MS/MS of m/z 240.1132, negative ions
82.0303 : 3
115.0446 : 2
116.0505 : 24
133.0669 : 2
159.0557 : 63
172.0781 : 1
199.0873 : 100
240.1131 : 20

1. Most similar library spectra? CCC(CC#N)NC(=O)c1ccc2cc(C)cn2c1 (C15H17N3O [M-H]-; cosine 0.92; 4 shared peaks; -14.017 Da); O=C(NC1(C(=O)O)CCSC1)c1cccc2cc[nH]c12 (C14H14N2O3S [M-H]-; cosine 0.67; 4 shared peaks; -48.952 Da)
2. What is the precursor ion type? [M-H]-
3. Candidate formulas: C7H12FN9 (+2.1 ppm), C14H15N3O (-4.3 ppm), C8H20ClN3O3 (+4.8 ppm), C6H17ClFN7 (-5.5 ppm), C7H20N3O4P (+5.5 ppm); 9 CHNOPSFCl formulas within 10 ppm
4. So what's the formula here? C14H15N3O
5. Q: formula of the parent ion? C14H14N3O-
6. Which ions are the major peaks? 199.0873 C12H11N2O-; 159.0557 C9H7N2O-; 116.0505 C8H6N-
7. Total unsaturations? 9
8. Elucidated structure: CCC(CC#N)NC(=O)c1cc2ccccn2c1
9. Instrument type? Bruker timsTOF Pro 2
10. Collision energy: 20/40/60 eV combined
11. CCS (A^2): 160.5
